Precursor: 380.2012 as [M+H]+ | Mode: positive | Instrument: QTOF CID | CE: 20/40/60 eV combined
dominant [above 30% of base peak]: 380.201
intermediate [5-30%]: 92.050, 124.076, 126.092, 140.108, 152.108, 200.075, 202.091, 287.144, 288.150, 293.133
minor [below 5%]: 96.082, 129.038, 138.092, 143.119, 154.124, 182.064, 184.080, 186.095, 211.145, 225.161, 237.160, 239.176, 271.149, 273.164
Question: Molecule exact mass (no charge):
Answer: 379.1930
Question: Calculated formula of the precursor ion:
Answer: C19H30N3O3S+
Question: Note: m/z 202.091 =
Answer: C9H16NO2S+
Question: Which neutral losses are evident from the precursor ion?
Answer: C4H9NO (morpholine) to 293.133
Question: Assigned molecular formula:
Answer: C19H29N3O3S
Question: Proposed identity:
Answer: N-ethyl-N-methyl-2-[9-oxo-9-(phenylimino)-1-oxa-9lambda6-thia-4-azaspiro[5.5]undecan-4-yl]acetamide
Question: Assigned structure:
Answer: S1(=O)(=Nc2ccccc2)CCC2(CC1)CN(CC(=O)N(C)CC)CCO2
